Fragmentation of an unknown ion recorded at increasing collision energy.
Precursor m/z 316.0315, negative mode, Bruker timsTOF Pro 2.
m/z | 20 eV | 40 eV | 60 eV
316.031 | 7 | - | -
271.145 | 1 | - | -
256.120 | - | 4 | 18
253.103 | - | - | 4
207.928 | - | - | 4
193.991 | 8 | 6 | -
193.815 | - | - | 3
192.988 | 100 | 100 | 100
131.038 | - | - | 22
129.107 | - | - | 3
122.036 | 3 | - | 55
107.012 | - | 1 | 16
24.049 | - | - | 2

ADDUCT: [M-H]-
FORMULA: C15H12ClN3OS
SMILES: N(C(=O)c1ccc(-c2ccc(Cl)cc2)s1)c1cnn(C)c1
NAME: 5-(4-chlorophenyl)-N-(1-methyl-1H-pyrazol-4-yl)thiophene-2-carboxamide
